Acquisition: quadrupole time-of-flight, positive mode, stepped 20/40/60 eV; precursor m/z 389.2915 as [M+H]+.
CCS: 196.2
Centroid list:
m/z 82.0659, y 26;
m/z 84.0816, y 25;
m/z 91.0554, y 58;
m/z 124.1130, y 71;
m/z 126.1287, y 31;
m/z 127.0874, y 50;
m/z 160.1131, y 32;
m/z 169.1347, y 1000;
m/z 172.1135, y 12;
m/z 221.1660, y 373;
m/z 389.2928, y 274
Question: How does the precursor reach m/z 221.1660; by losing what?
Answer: C9H16N2O
Question: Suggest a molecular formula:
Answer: C22H36N4O2
Question: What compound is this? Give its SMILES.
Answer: CCCN1CCC(CNC(=O)N(C)CC2(O)CCN(Cc3ccccc3)C2)C1
